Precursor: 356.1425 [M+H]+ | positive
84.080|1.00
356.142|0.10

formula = C19H21N3O2S
smiles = O=C(CN1CCCC1)N1N=C(c2cccs2)CC1c1ccc(O)cc1
instrument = Orbitrap ID-X
collision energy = 30% (normalized)
